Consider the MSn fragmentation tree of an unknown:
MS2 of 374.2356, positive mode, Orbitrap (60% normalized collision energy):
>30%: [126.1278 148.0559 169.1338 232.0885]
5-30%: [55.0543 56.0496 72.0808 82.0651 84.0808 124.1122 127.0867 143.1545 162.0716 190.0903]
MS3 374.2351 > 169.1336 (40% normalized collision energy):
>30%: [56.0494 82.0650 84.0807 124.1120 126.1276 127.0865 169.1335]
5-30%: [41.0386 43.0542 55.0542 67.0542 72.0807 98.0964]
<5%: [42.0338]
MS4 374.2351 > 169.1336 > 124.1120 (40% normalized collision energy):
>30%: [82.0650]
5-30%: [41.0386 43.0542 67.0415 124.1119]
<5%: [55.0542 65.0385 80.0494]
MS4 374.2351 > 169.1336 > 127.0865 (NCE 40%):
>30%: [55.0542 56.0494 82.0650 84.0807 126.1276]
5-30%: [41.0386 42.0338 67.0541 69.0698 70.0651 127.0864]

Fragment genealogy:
C20H29FN5O+ -(C11H12FN3)-> C9H17N2O+ -(CH3NO)-> C8H14N+
C20H29FN5O+ -(C11H12FN3)-> C9H17N2O+ -(C3H6)-> C6H11N2O+
1. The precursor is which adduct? [M+H]+
2. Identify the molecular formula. C20H28FN5O
3. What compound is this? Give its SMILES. CCCN1CCC(CNC(=O)NCc2ccc(-n3ccnc3C)c(F)c2)C1
